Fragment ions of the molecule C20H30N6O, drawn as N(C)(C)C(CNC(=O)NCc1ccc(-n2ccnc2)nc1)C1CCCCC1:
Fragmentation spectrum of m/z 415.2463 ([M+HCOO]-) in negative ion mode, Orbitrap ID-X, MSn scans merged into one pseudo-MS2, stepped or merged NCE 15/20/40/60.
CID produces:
mz,intensity,formula
44.9978,100,
50.0035,2,C3N-
67.0301,11,C3H3N2-
93.0458,6,C5H5N2-
144.0568,29,C8H6N3-
173.0832,4,C9H9N4-
369.2405,27,C20H29N6O-
415.2461,20,
